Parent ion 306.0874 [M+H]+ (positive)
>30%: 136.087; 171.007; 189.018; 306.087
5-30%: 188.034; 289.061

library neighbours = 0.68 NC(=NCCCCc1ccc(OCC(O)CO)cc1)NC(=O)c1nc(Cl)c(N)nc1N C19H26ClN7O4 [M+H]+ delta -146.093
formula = C12H12ClN7O
precursor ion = C12H13ClN7O+
rdbe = 10
class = Pyrazines
groups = aniline nitrogen; guanidine; benzene ring; aryl chloride
smiles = c1cccc(NC(N)=NC(=O)c2nc(Cl)c(N)nc2N)c1
instrument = Orbitrap ID-X
collision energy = NCE 20
